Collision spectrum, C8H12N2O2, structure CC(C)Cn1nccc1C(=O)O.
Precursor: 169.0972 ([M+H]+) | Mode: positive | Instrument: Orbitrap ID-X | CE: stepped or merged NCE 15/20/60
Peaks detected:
tall (over 30%): 95.024 [C4H3N2O+],113.034 [C4H5N2O2+],169.097 [C8H13N2O2+],57.070 [C4H9+]. medium (5 to 30%): 41.039 [C3H5+]. short (up to 5%): 67.018.
